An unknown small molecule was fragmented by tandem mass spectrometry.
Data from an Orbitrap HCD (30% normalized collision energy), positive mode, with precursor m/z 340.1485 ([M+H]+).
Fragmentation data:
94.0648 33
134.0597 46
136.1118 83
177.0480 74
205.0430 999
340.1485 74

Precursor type [M+H]+; M(neutral) = 340.1485 - 1.0073 = 339.1412 Da.
Within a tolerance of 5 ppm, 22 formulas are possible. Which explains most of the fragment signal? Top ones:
C16H22FN3O2S -1.3 ppm, 100%
C19H21N3OS +2.0 ppm, 100%
C11H17N9O4 +2.6 ppm, 100%
C18H23ClFNO2 +3.2 ppm, 100%
Candidates C19H21N3OS and C11H17N9O4 explain the spectrum equally; C19H21N3OS is correct (+2.0 ppm, RDBE 11).
So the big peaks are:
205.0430 C10H9N2OS+, loss of C9H13N
177.0480 C9H9N2S+, loss of C10H13NO
136.1118 C9H14N+, loss of C10H8N2OS
134.0597 C8H8NO+, loss of C11H14N2S
94.0648 C6H8N+, loss of C13H14N2OS
Candidate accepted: Cc1cccc2[nH]c(SCC(=O)N(c3ccccc3)C(C)C)nc12, C19H21N3OS.
